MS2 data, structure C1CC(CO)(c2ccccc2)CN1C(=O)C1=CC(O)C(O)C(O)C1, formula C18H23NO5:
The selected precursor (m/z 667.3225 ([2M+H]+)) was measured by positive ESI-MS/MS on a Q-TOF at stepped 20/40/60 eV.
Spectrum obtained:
111.0444 <0.03> [C6H7O2+] 121.0288 <0.03> [C7H5O2+] 139.0391 <0.06> [C7H7O3+] 160.1127 <0.08> [C11H14N+]
178.1227 <0.05> [C11H16NO+] 298.1450 <0.04> [C18H20NO3+] 316.1549 <0.10> [C18H22NO4+] 334.1658 <1.00> [C18H24NO5+]
